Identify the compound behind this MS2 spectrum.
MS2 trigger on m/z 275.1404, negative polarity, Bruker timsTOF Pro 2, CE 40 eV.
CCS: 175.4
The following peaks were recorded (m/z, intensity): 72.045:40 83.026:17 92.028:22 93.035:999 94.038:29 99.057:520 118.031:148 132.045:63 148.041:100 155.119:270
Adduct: [M-H]-
Neutral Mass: 276.1474
Precursor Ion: C15H19N2O3-
Fragments: 155.119 C8H15N2O-, 99.057 C4H7N2O-, 93.035 C6H5O-
Formula: C15H20N2O3
Rdbe: 7
Groups: amide; phenol; benzene ring
Smiles: CC1(C)CC(NC(=O)CNC(=O)c2ccc(O)cc2)C1
